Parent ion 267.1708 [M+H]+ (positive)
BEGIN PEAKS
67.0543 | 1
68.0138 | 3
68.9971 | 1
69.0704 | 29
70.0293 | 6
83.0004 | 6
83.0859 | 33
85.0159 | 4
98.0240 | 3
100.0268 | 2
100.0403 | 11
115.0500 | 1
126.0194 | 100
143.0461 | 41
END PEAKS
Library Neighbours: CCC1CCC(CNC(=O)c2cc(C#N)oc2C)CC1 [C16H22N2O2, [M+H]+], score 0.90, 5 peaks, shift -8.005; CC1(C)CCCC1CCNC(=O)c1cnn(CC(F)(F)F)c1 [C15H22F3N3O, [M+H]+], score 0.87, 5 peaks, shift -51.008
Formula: C14H22N2O3
Groups: amide; methoxy
Smiles: COc1cc(C(=O)NCC2(C)CCCCCC2)on1
Instrument: Bruker timsTOF Pro 2
Collision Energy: 40 eV
Ccs: 166.5
